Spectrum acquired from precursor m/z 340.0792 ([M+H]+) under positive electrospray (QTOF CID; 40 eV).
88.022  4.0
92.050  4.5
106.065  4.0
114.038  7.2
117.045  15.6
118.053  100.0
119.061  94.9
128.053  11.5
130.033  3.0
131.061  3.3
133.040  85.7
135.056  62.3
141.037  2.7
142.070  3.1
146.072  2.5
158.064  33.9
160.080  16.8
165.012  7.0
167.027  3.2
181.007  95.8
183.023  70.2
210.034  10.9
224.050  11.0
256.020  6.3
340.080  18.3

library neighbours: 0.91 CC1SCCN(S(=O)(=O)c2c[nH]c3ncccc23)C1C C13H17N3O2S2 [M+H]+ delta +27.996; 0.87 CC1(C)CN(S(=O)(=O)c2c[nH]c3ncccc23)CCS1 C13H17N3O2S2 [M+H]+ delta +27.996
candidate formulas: C14H17N3O3S2 (+2.3 ppm), C8H19F2N3O5S2 (-4.4 ppm), C9H15F2N7OS2 (-8.4 ppm); 92 CHNOPSFCl formulas within 10 ppm
formula: C14H17N3O3S2
fragments: 183.023 C7H7N2O2S+, 181.007 C7H5N2O2S+, 158.064 C7H12NOS+, 119.061 C7H7N2+, 118.053 C7H6N2+
smiles: O=S(=O)(c1c[nH]c2ncccc12)N1CCSC2COCCC21
